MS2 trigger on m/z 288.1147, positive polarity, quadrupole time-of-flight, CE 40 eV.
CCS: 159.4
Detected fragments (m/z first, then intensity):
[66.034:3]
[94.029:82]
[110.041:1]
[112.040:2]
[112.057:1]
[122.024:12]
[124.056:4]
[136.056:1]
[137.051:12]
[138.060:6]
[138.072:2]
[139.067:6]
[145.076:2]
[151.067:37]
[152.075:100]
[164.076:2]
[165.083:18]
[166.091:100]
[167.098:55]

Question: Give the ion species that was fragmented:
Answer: [M+H]+
Question: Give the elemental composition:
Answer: C15H14FN3O2
Question: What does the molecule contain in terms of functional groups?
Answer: amide, phenol, aniline nitrogen, benzene ring, pyridine, aryl fluoride
Question: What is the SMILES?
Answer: CN1CCN(C(=O)c2ncccc2O)c2ccc(F)cc21
